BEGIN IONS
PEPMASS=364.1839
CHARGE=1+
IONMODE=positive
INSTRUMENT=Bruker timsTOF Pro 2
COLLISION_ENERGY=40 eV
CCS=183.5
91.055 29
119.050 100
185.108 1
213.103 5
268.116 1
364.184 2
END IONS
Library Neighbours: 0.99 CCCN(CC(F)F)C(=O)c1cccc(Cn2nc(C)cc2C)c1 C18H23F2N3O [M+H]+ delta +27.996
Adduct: [M+H]+
Neutral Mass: 363.1758
Candidate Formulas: C19H23F2N3O2 (+2.2 ppm), C11H22FN9O4 (-3.5 ppm), C13H26ClN7O3 (-5.3 ppm); 55 CHNOPSFCl formulas within 10 ppm
Formula: C19H23F2N3O2
Fragments: 213.103 C13H13N2O+; 119.050 C8H7O+; 91.055 C4H8FO+
Name: 3-(2,2-difluoroethyl)-4-{3-[(3,5-dimethyl-1H-pyrazol-1-yl)methyl]benzoyl}morpholine
Smiles: Cc1cc(C)n(Cc2cccc(C(=O)N3CCOCC3CC(F)F)c2)n1
